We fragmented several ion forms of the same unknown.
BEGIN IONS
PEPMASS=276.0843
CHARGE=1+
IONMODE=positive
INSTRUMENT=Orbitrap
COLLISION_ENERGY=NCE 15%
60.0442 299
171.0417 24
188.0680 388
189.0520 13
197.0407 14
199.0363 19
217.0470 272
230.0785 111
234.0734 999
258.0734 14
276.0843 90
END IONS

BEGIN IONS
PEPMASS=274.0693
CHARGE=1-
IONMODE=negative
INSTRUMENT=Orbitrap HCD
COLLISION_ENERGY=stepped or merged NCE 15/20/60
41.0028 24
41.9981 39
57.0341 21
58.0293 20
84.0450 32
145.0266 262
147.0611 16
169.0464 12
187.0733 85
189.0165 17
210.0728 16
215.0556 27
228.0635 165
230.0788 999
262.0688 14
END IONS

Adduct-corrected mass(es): 275.0770 from 276.0843 as [M+H]+, 275.0766 from 274.0693 as [M-H]-.
What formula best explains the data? C12H12F3NO3
Propose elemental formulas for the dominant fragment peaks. from the [M-H]- precursor, 230.0788 C11H11F3NO-, 228.0635 C11H9F3NO-, 145.0266 C7H4F3-, 84.0450 C4H6NO-, 41.9981 CNO-
Q: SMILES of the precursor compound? CC(=O)NC(C)(C(=O)O)c1cccc(C(F)(F)F)c1
